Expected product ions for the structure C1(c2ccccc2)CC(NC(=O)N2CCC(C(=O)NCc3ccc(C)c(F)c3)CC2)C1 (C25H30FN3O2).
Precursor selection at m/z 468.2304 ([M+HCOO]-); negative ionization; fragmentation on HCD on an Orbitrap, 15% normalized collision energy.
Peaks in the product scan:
Product m/z,RelativeIntensity [%]
468.2305,3
422.2250,7
295.1456,4
249.1403,20
44.9977,100
